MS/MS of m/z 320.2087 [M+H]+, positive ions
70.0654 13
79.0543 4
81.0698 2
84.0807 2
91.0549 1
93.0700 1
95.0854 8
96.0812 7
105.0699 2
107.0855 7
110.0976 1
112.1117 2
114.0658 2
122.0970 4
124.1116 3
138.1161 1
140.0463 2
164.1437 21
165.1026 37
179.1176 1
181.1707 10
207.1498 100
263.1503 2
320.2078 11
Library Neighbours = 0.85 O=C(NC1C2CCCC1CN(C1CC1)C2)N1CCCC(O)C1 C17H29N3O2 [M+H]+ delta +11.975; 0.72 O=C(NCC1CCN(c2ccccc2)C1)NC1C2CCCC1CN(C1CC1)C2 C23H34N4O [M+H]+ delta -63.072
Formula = C16H25N5O2
Smiles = Cc1noc(CNC(=O)NC2C3CCCC2CN(C2CC2)C3)n1
Name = 1-{3-cyclopropyl-3-azabicyclo[3.3.1]nonan-9-yl}-3-[(3-methyl-1,2,4-oxadiazol-5-yl)methyl]urea
Instrument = Bruker timsTOF Pro 2
Collision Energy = 40 eV
Ccs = 176.0
